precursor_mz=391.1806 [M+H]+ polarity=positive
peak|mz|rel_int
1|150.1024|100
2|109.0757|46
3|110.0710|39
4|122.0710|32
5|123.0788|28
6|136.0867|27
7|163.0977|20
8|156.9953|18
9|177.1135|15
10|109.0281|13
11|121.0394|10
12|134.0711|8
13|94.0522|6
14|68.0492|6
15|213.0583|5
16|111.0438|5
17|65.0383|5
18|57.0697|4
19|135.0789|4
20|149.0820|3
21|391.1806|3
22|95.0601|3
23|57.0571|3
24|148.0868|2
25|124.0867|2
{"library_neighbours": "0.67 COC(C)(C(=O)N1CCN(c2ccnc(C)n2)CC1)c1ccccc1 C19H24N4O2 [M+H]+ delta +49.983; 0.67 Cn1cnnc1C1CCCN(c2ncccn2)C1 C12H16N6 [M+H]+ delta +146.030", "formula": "C19H26N4O3S", "rdbe": "9", "smiles": "CCCCOc1ccc(S(=O)(=O)N2CCN(c3ncncc3C)CC2)cc1", "instrument": "Orbitrap ID-X", "collision_energy": "NCE 60%"}
